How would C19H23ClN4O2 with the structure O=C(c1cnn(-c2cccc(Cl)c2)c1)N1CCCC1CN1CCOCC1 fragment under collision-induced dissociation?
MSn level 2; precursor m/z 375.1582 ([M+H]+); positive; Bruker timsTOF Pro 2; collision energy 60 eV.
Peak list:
(205.017 100) C10H6ClN2O+;(150.011 8);(288.091 5) C15H15ClN3O+;(142.054 5);(178.006 4);(177.022 4) C9H6ClN2+;(138.011 3);(111.000 3) C6H4Cl+;(149.016 3);(179.002 2)
Collision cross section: 195.9
